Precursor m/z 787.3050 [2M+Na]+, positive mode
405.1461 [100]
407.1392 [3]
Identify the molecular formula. C18H26N2O5S
Instrument: Bruker timsTOF Pro 2
Which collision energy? 20 eV
CCS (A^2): 271.2
